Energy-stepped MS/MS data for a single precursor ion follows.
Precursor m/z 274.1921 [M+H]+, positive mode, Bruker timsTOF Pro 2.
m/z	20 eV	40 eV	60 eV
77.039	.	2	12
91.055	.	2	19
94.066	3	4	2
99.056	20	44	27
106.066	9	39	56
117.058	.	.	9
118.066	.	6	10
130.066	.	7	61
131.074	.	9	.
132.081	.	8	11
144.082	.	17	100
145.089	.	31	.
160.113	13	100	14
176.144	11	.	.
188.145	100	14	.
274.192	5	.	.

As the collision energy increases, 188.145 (C13H18N+) gives way to 144.082 (C10H10N+) as the dominant ion.
Q: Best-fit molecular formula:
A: C16H23N3O
Q: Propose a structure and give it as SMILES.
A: CC(Nc1ccccc1CN1CCNC1=O)C1CCC1
